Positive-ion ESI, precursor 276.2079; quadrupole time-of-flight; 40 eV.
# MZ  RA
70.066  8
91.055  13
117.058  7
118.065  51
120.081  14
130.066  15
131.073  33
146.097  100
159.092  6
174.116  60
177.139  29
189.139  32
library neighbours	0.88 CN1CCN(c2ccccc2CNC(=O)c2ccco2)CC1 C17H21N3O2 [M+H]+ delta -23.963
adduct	[M+H]+
neutral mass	275.1998
formula	C16H25N3O
precursor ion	C16H26N3O+
fragments	189.139 C12H17N2+, 177.139 C11H17N2+, 174.116 C11H14N2+, 146.097 C10H12N+, 131.073 C9H9N+, 130.066 C9H8N+, 120.081 C8H10N+, 118.065 C8H8N+
diagnostic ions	91.055 = benzyl/tropylium
smiles	CCCC(=O)NCc1ccccc1N1CCN(C)CC1
